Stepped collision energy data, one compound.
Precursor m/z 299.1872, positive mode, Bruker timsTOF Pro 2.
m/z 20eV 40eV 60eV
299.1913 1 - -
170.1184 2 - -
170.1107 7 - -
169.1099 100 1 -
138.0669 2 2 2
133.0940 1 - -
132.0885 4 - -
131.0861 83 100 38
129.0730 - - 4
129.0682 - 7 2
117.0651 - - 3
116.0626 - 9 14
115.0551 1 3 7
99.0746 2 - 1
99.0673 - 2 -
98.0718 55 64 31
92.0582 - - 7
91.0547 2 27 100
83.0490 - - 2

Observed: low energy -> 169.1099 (C7H13N4O+) base peak; high energy -> 91.0547 (C7H7+) base peak.
adduct	[M+H]+
formula	C17H22N4O
name	N-[4-methyl-1-(1,2,3,4-tetrahydronaphthalen-1-yl)-1H-pyrazol-5-yl]-2-(methylamino)acetamide
smiles	CNCC(=O)Nc1c(C)cnn1C1CCCc2ccccc21
